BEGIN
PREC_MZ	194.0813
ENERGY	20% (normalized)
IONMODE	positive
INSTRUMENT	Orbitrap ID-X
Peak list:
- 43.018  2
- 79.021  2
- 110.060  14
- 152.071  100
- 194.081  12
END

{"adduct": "[M+H]+", "formula": "C10H11NO3", "name": "Diacetamate", "smiles": "c1cc(OC(C)=O)ccc1NC(C)=O"}
